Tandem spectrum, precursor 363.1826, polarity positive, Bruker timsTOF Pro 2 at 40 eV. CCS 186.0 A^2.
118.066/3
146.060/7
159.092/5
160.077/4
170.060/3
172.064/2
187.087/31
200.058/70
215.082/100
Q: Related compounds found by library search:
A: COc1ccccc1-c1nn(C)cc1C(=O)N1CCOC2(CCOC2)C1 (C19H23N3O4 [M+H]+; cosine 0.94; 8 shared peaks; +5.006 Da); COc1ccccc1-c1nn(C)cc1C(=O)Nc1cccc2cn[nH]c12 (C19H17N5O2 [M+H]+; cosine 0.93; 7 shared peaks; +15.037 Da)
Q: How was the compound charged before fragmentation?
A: [M+H]+
Q: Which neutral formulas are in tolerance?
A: C21H22N4O2 (+2.9 ppm), C21H30OS2 (+4.2 ppm), C16H22F4N4O (+6.5 ppm); 63 CHNOPSFCl formulas within 10 ppm
Q: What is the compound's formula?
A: C21H22N4O2
Q: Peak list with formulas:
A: 215.082 C12H11N2O2+, 200.058 C11H8N2O2+, 187.087 C11H11N2O+, 160.077 C10H10NO+, 159.092 C10H11N2+, 146.060 C9H8NO+, 118.066 C8H8N+
Q: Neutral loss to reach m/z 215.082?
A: C9H12N2
Q: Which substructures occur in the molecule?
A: amide, methoxy, aniline nitrogen, benzene ring, pyrazole
Q: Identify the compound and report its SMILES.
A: COc1ccccc1-c1nn(C)cc1C(=O)N1CCN(C)c2ccccc21
Q: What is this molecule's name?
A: 1-[3-(2-methoxyphenyl)-1-methyl-1H-pyrazole-4-carbonyl]-4-methyl-1,2,3,4-tetrahydroquinoxaline
